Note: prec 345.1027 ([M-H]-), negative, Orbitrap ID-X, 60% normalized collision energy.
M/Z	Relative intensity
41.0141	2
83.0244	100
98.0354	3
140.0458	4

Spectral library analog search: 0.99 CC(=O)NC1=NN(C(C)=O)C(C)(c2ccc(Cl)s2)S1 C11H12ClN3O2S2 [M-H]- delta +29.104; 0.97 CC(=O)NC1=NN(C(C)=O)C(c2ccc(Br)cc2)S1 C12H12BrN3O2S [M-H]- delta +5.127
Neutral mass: 346.1100
From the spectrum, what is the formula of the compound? C16H18N4O3S
Looking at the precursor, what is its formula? C16H17N4O3S-
Key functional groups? amide; lactam; thioether; benzene ring
Annotation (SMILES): CC(=O)NC1=NN(C(C)=O)C2(S1)C(=O)N(C)c1c(C)cc(C)cc12
Known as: N-(4-acetyl-1',5',7'-trimethyl-2'-oxospiro[1,3,4-thiadiazole-5,3'-indole]-2-yl)acetamide
